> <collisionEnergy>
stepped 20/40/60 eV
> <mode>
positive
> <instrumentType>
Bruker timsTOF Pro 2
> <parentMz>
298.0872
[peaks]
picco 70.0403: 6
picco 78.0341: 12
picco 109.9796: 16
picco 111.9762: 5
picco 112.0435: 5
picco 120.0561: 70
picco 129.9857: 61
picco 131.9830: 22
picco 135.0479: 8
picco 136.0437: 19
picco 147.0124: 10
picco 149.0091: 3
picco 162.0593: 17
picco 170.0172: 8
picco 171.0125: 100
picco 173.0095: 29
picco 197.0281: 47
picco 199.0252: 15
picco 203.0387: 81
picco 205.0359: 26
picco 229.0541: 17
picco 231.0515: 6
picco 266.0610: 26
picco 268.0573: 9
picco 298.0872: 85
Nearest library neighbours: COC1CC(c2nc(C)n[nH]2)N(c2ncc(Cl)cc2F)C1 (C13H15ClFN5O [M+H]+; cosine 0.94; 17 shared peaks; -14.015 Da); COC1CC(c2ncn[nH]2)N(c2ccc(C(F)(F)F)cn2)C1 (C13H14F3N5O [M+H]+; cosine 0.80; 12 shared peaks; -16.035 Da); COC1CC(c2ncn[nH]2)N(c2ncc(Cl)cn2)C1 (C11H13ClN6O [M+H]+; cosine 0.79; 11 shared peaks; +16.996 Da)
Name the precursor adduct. [M+H]+
What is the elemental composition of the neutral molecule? C12H13ClFN5O
Structure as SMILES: COC1CC(c2ncn[nH]2)N(c2ncc(Cl)cc2F)C1
